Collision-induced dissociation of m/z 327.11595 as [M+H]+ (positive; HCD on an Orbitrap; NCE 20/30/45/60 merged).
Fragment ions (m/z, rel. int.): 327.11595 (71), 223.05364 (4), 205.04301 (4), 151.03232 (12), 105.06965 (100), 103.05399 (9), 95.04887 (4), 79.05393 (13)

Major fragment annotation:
223.05364 C10H11N2O2S+, 205.04301 C10H9N2OS+, 151.03232 C7H7N2S+, 105.06965 C8H9+, 103.05399 C8H7+, 79.05393 C6H7+
Which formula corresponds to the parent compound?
C18H18N2O2S
What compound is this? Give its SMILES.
O=C(O)CCn1c(SCCc2ccccc2)nc2ccccc21
